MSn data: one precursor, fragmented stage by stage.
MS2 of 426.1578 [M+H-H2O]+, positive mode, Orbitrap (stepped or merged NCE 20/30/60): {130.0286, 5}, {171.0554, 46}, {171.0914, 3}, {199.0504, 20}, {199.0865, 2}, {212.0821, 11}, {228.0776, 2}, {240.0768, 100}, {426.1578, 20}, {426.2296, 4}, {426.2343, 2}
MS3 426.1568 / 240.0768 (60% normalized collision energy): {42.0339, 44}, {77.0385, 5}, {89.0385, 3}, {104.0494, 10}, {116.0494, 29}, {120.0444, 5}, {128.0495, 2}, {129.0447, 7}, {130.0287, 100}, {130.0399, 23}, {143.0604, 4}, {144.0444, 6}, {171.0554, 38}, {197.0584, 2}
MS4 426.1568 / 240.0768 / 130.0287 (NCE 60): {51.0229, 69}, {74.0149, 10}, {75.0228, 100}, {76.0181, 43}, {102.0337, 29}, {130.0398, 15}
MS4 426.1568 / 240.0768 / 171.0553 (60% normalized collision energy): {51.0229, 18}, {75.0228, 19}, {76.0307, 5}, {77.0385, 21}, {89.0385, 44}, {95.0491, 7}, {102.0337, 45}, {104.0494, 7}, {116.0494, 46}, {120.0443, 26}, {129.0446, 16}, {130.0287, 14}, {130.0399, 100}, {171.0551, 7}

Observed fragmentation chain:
C24H20N5O3+, minus C11H10N2O gives C13H10N3O2+, minus C5H6N2O gives C8H4NO+
C24H20N5O3+, minus C11H10N2O gives C13H10N3O2+, minus C3H3NO gives C10H7N2O+
{"formula": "C24H21N5O4", "class": "Organoheterocyclic compounds > Diazanaphthalenes > Benzodiazines", "np_class": "Alkaloids / Anthranilic acid alkaloids", "name": "Cottoquinazoline F", "smiles": "CC1NC2N(C1=O)c1ccccc1C21CC2C(=O)N(C)C(O1)c1nc3ccccc3c(=O)n12", "reported_from": "Aspergillus fischeri"}
